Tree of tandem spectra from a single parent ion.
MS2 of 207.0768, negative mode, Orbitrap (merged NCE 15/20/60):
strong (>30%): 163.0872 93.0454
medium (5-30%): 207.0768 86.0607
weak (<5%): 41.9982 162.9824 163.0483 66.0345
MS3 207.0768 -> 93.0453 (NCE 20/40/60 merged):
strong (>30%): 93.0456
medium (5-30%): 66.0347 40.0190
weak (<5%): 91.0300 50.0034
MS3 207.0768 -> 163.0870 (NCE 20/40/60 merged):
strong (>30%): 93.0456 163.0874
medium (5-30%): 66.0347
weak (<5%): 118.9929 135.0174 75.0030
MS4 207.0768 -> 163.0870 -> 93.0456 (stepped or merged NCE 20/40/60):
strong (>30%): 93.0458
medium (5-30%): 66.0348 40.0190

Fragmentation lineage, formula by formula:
C10H11N2O3- -(C5H6O3)-> C5H5N2-
C10H11N2O3- -(CO2)-> C9H11N2O- -(C4H6O)-> C5H5N2-
ADDUCT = [M-H]-
FORMULA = C10H12N2O3
SMILES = CC(C)C(=O)Nc1cc(C(=O)O)ccn1
NAME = 2-isobutyramidoisonicotinic acid
